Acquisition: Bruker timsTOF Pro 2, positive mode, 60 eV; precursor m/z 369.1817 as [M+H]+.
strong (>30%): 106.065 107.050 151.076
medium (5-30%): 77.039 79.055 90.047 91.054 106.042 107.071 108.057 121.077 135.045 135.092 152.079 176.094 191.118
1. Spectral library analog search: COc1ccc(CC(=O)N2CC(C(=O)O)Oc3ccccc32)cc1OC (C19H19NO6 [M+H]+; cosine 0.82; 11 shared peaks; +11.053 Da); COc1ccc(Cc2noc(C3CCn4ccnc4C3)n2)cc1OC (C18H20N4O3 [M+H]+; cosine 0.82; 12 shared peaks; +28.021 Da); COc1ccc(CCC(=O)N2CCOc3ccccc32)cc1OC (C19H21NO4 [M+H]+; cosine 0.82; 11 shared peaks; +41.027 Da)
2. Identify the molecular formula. C21H24N2O4
3. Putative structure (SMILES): O=C1CCCN1c1ccc(NC(=O)Cc2ccc(OC)c(OC)c2)cc1C
